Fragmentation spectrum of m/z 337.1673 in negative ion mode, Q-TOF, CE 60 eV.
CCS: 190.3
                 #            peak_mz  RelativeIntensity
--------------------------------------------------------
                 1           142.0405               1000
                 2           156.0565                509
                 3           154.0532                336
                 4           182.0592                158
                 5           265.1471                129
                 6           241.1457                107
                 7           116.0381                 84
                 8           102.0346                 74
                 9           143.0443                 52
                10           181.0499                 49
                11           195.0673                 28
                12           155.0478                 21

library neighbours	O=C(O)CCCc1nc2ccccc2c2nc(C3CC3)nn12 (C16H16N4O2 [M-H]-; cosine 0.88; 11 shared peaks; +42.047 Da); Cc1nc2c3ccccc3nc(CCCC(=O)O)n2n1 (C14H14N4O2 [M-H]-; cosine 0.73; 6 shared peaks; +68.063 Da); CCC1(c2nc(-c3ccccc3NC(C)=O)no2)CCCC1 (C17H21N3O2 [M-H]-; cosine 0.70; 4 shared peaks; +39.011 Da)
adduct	[M-H]-
candidate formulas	C19H22N4O2 (+0.9 ppm), C12H27FN6S2 (+6.8 ppm), C14H20F2N8 (-9.8 ppm); 39 CHNOPSFCl formulas within 10 ppm
formula	C19H22N4O2
precursor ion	C19H21N4O2-
fragments	265.1471 C16H17N4-, 241.1457 C14H17N4-, 181.0499 C10H5N4-
smiles	O=C(O)CCCc1nc2ccccc2c2nc(C3CCCCC3)nn12
